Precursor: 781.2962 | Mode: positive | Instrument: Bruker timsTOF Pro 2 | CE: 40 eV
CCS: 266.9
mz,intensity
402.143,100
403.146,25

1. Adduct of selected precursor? [2M+Na]+
2. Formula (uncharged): C21H21N3O4
